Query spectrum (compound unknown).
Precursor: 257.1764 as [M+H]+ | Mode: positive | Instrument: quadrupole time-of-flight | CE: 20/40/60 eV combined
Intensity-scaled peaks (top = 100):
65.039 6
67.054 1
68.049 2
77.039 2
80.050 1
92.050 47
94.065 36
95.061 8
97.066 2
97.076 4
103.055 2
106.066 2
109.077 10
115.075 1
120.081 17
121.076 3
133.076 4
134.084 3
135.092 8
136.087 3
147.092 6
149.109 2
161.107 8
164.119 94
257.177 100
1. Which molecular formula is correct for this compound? C15H20N4
2. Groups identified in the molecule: tertiary amine, pyridine, piperidine, pyrazole
3. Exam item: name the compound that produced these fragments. 3-{[3-(5-methyl-1H-pyrazol-3-yl)piperidin-1-yl]methyl}pyridine
4. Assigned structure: Cc1cc(C2CCCN(Cc3cccnc3)C2)n[nH]1
